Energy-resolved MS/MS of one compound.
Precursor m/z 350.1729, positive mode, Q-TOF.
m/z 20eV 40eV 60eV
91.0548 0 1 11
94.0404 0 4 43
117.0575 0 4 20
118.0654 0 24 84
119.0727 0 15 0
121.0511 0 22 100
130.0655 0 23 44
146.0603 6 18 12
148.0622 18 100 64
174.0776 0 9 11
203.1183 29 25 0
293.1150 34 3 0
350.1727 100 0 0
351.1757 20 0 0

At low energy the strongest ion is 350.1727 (C18H20N7O+), but at high energy 121.0511 (C5H5N4+) outgrows it.
State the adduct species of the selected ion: [M+H]+
Q: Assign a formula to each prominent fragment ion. 293.1150 C15H13N6O+, 203.1183 C12H15N2O+, 174.0776 C8H8N5+, 148.0622 C6H6N5+, 146.0603 C9H8NO+, 130.0655 C9H8N+, 121.0511 C5H5N4+, 119.0727 C8H9N+
What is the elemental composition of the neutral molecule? C18H19N7O
Tentative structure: O=C1CC(CNc2nccn3cnnc23)C(c2cccnc2)N1C1CC1
